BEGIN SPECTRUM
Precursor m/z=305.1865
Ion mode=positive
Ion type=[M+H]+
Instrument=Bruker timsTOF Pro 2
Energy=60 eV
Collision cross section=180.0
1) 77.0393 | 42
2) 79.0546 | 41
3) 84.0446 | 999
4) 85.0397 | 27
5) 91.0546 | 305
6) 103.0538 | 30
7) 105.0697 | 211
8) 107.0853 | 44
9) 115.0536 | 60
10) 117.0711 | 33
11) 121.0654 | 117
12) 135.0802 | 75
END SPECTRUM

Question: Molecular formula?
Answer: C17H24N2O3
Question: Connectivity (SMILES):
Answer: Cc1ccc(C(C)C)c(OC(C)C(=O)NC2CNC(=O)C2)c1
Question: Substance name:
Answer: 2-[5-methyl-2-(propan-2-yl)phenoxy]-N-(5-oxopyrrolidin-3-yl)propanamide
